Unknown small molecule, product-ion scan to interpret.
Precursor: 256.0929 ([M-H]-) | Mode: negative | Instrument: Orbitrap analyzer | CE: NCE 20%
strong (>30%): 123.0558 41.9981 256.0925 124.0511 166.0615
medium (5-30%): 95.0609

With [M-H]- as the ion type, we get M = 256.0929 + 1.0073 = 257.1002.
My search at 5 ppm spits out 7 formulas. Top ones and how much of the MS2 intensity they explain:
C11H16FN3OS +1.4 ppm, 83%
C8H17F2N3O2S -3.0 ppm, 31%
C10H15N3O5 -3.9 ppm, 100%
m/z 166.0615 -> C7H8N3O2- (from C10H15N3O5); no match within C11H16FN3OS.
Fragment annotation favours C10H15N3O5, with a -3.9 ppm error and RDBE of 5.
Fragments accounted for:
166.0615 C7H8N3O2-, loss of C3H6O3
124.0511 C5H6N3O-, loss of an anhydropentose (C5H8O4)
123.0558 C6H7N2O-, loss of C4H7NO4
95.0609 C5H7N2-, loss of C5H7NO5
41.9981 CNO-, loss of C9H14N2O4; cyanate
Fragment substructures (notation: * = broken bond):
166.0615 *C(O)C(*)n1cc(C)c(N)nc1=O
124.0511 *n1cc(C)c(N)nc1=O
Identified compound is 5-Methylcytidine; C10H15N3O5; Cc1cn(C2OC(CO)C(O)C2O)c(=O)nc1N
